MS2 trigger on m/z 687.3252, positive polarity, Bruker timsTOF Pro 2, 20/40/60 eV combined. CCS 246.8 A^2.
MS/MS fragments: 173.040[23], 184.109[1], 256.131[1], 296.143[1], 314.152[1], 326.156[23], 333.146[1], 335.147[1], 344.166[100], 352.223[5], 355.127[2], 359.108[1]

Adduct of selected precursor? [2M+H]+
Give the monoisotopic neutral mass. 343.1584
Any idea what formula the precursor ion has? C40H45F2N2O6+
Main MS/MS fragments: 344.166 C20H23FNO3+; 326.156 C20H21FNO2+; 173.040 C11H6FO+
Determine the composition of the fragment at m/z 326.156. C20H21FNO2+
Provide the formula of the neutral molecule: C20H22FNO3
What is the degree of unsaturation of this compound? 10
Substructure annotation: amide, alcohol, benzene ring, pyrrolidine, aryl fluoride
Any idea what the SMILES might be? O=C(c1ccc(F)c2ccccc12)N1CCCC1C1COCCC1O
